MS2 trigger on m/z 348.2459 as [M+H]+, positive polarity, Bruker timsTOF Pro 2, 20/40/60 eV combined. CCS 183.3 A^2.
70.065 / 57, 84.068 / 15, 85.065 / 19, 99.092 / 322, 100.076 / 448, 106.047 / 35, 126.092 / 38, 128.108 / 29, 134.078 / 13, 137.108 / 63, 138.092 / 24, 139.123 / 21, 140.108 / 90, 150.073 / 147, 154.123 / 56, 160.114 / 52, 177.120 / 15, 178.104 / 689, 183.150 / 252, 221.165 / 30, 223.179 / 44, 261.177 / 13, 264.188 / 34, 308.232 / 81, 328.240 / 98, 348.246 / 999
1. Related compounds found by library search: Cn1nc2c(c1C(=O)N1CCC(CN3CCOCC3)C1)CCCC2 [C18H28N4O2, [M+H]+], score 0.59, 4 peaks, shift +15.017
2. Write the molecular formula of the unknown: C17H31F2N3O2
3. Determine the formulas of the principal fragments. 328.240 C17H31FN3O2+; 308.232 C17H30N3O2+; 183.150 C10H19N2O+; 178.104 C8H14F2NO+; 150.073 C6H10F2NO+; 140.108 C8H14NO+; 100.076 C5H10NO+; 99.092 C5H11N2+
4. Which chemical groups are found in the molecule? amide; tertiary amine; piperazine; morpholine
5. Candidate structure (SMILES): CC(C)CC(=O)N1CCN(CCC(C(F)F)N2CCOCC2)CC1
6. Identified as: 1-{4-[4,4-difluoro-3-(morpholin-4-yl)butyl]piperazin-1-yl}-3-methylbutan-1-one
